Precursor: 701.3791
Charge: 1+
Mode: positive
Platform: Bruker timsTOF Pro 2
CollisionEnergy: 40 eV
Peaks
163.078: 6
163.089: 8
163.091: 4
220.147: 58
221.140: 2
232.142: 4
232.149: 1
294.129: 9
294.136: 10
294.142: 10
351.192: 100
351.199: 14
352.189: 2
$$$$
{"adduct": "[2M+H]+", "neutral_mass": "350.1855", "formula": "C19H22N6O", "precursor_ion": "C38H45N12O2+", "fragments": "351.192 C19H23N6O+, 294.136 C16H16N5O+", "rdbe": "12", "smiles": "Cn1ccnc1C1C(CNc2cccnc2C#N)CCC(=O)N1C1CC1"}
